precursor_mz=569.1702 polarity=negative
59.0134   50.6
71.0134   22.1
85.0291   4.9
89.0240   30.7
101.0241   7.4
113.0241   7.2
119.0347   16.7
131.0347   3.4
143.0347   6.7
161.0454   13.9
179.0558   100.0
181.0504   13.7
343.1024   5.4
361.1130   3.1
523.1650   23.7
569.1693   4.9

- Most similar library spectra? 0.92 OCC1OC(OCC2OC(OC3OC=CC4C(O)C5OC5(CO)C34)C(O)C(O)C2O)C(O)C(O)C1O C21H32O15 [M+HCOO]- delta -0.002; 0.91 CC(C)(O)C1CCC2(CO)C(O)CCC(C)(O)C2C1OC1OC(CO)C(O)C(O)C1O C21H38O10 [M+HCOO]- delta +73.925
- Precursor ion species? [M+HCOO]-
- What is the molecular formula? C21H32O15
- npclassifier: Terpenoids > Monoterpenoids > Iridoids monoterpenoids
- Which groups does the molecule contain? alcohol; glycoside
- Inferred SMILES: OCC1=CC(O)C2(OC3OC(CO)C(O)C(O)C3O)C=COC(OC3OC(CO)C(O)C(O)C3O)C12
- What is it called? Melittoside
- Organisms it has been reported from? Rehmannia glutinosa, Volkameria inermis, Plantago subulata, Plantago media and others
- Instrument: Orbitrap ID-X
- Energy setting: merged NCE 15/20/60
